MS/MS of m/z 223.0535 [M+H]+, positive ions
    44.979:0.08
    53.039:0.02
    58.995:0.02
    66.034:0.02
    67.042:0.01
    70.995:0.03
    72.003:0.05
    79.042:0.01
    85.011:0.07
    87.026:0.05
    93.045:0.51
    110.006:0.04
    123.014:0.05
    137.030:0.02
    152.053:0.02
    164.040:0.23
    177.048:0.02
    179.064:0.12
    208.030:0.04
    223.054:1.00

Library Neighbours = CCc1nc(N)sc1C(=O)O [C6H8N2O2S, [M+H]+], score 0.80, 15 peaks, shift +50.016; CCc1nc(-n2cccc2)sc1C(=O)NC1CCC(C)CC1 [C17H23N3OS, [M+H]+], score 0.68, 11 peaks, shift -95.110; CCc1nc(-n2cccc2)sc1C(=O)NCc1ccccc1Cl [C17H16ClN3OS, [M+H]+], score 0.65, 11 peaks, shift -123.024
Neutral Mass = 222.0463
Candidate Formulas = C10H10N2O2S (-0.3 ppm), C8H4F2N6 (-1.5 ppm), C18H6 (-3.3 ppm), C5H11ClN6S (+3.5 ppm), C7H8F2N2O4 (+4.6 ppm); 8 CHNOPSFCl formulas within 5 ppm
Formula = C10H10N2O2S
Smiles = CCc1nc(-n2cccc2)sc1C(=O)O
Instrument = Orbitrap ID-X, MSn scans merged into one pseudo-MS2
Collision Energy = stepped or merged NCE 20/40/45/60
